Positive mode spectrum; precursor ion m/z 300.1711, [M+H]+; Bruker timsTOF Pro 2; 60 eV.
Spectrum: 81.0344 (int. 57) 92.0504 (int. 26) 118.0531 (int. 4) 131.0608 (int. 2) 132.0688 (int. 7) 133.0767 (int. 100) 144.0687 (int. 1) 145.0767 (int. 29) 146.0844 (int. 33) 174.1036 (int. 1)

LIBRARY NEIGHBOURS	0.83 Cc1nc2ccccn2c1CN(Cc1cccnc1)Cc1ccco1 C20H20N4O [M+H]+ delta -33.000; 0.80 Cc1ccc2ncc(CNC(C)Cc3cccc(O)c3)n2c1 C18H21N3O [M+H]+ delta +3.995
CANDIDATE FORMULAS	C17H21N3O2 (+1.5 ppm), C10H18FN9O (+6.6 ppm), C15H20F3N3 (+9.7 ppm); 23 CHNOPSFCl formulas within 10 ppm
FORMULA	C17H21N3O2
SMILES	c1(CN(CCOC)Cc2ccco2)cnc2cc(C)ccn12
NAME	[(furan-2-yl)methyl](2-methoxyethyl)({7-methylimidazo[1,2-a]pyridin-3-yl}methyl)amine
